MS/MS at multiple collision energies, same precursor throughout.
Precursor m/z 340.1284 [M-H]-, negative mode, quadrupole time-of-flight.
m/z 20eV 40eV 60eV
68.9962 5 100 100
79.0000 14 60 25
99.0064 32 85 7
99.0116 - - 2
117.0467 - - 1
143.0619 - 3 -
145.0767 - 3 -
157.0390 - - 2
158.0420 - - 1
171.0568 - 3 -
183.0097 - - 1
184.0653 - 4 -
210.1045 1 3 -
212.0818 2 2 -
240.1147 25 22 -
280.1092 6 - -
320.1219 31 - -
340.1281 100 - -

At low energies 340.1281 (C16H17F3N3O2-) dominates the spectrum; 68.9962 (CF3-) does so at high energies.
Major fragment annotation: 320.1219 C16H16F2N3O2-; 240.1147 C14H14N3O-; 99.0064 C2H2F3O-; 79.0000 C2HF2O-; 68.9962 CF3-
Which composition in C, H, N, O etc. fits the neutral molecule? C16H18F3N3O2
Identify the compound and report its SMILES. Cc1nn(-c2ccccc2)c(C)c1NC(=O)CCOCC(F)(F)F
